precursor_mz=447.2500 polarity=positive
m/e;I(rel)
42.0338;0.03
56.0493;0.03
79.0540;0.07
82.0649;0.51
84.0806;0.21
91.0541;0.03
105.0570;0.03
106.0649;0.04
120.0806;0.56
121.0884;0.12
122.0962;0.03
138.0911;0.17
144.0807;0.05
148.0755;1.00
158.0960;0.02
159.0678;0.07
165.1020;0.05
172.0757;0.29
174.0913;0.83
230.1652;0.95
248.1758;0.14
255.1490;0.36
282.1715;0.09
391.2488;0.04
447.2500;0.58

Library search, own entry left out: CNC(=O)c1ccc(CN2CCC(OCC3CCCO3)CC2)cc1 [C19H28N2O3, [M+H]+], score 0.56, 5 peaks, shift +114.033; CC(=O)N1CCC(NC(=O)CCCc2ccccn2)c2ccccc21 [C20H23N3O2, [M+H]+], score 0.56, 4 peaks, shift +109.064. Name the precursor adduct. [M+H]+. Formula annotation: C25H30N6O2. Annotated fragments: 248.1758 C14H22N3O+; 230.1652 C14H20N3+; 174.0913 C11H12NO+; 172.0757 C11H10NO+; 148.0755 C9H10NO+; 120.0806 C8H10N+; 84.0806 C5H10N+; 82.0649 C5H8N+. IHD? 14. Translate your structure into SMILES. Cc1ccc(-n2cc(C(=O)N3CCC(NC(=O)c4cccc(N(C)C)c4)CC3)nn2)cc1C. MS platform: Orbitrap ID-X. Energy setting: stepped or merged NCE 20/30/60.
